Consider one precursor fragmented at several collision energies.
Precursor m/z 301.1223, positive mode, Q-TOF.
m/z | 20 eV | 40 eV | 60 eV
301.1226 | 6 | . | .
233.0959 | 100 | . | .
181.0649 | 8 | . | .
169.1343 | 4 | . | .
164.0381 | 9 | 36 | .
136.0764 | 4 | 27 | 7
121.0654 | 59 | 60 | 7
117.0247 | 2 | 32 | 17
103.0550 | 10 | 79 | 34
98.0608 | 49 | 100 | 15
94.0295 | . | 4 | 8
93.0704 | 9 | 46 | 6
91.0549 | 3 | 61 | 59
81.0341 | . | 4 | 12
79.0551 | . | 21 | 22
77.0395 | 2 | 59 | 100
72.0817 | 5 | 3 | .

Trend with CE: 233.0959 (C9H17N2O3S+) dominant early, 77.0395 (C6H5+) dominant late.
adduct	[M+H]+
fragments	233.0959 C9H17N2O3S+; 164.0381 C5H10NO3S+; 136.0764 C8H10NO+; 121.0654 C8H9O+; 117.0247 C4H7NOS+; 103.0550 C8H7+; 98.0608 C5H8NO+; 93.0704 C7H9+
formula	C13H20N2O4S
name	4-{[2-(furan-2-yl)pyrrolidin-1-yl]sulfonyl}-2-methylmorpholine
smiles	CC1CN(S(=O)(=O)N2CCCC2c2ccco2)CCO1
